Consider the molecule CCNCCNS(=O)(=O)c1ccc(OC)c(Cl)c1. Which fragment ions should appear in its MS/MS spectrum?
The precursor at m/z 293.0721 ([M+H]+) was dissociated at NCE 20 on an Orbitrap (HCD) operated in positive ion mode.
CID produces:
mz,intensity
293.0719,100
72.0806,57
248.0140,18
204.9720,9
58.0651,4
44.0495,4
151.0535,3
46.0651,2
